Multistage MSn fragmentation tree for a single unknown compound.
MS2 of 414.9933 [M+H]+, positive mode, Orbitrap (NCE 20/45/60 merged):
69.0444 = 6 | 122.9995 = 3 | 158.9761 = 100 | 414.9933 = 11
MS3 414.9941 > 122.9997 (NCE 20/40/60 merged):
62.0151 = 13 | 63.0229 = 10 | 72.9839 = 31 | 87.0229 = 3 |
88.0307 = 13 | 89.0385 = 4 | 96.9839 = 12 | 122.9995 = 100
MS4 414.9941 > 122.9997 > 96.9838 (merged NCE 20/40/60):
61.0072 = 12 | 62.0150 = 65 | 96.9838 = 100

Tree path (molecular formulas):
C18H15Cl4N2O+ -(C11H11Cl3N2O)-> C7H4Cl+ -(C2H2)-> C5H2Cl+
{"formula": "C18H14Cl4N2O", "class": "Benzene and substituted derivatives / Benzylethers", "name": "Miconazole", "smiles": "Clc1ccc(COC(Cn2ccnc2)c2ccc(Cl)cc2Cl)c(Cl)c1"}
